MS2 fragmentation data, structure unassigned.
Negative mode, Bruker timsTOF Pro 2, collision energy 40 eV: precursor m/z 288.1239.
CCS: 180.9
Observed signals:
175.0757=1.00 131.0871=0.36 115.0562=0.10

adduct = [M-H]-
formula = C16H19NO4
smiles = Cc1ccccc1C1CC1C(=O)N1CCOCC1C(=O)O
name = 4-[2-(2-methylphenyl)cyclopropanecarbonyl]morpholine-3-carboxylic acid
